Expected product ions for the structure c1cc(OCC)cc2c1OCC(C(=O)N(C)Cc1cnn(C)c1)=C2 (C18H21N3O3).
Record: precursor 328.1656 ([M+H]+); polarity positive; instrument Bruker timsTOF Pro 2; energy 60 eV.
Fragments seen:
peak(77.039, 0.03) "C6H5+"
peak(91.054, 0.13) "C7H7+"
peak(95.061, 1.00) "C5H7N2+"
peak(103.054, 0.05) "C8H7+"
peak(119.049, 0.08) "C8H7O+"
peak(131.050, 0.03) "C9H7O+"
peak(147.045, 0.53) "C9H7O2+"
peak(175.075, 0.04) "C11H11O2+"
Ion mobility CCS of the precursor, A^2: 193.6
